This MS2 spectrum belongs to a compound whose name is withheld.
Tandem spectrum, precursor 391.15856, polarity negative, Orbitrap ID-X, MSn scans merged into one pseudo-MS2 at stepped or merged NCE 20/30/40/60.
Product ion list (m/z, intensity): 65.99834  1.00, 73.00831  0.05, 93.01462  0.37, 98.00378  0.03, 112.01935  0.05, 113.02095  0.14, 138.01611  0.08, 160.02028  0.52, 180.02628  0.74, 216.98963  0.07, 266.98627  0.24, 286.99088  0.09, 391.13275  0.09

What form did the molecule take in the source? [M-H]-
What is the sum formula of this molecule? C19H22F2N4O3
In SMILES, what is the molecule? CC(C)C(=O)N1CCN(C(=O)NCc2cc(-c3ccc(F)cc3F)on2)CC1
